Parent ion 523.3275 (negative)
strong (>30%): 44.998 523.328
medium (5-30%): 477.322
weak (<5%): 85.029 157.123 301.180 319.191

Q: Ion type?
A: [M+HCOO]-
Q: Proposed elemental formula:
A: C28H46O6
Q: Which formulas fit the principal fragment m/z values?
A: 477.322 C28H45O6-
Q: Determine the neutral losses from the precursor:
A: CH2O2 (formic acid from the adduct) to 477.322
Q: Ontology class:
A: Bile acids, alcohols and derivatives
Q: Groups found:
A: ketone, alcohol, steroid-type tetracycle
Q: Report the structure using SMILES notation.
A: CC(C)C(C)CC(O)C(C)(O)C1CCC2(O)C3=CC(=O)C4CC(O)C(O)CC4(C)C3CCC12C
Q: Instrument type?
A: Orbitrap ID-X, MSn scans merged into one pseudo-MS2
Q: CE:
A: merged NCE 20/30/40/60
